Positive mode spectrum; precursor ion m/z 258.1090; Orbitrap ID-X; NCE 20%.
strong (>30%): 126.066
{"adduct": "[M+H]+", "formula": "C10H15N3O5", "fragments": "126.066 C5H8N3O+", "class": "Nucleosides, nucleotides, and analogues / Pyrimidine nucleosides", "smiles": "Cc1cn(C2OC(CO)C(O)C2O)c(=O)nc1N", "name": "5-Methylcytidine"}
